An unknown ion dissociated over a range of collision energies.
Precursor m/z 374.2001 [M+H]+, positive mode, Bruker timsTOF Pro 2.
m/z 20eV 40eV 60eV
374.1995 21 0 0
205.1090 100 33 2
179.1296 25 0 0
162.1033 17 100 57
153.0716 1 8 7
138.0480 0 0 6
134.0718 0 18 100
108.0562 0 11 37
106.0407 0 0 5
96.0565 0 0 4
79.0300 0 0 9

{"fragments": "179.1296 C9H15N4+, 134.0718 C7H8N3+, 108.0562 C5H6N3+", "formula": "C19H24FN5O2", "smiles": "COc1ccc(CCNC(=O)NC2CCCN(c3ncccn3)C2)cc1F", "name": "3-[2-(3-fluoro-4-methoxyphenyl)ethyl]-1-[1-(pyrimidin-2-yl)piperidin-3-yl]urea"}
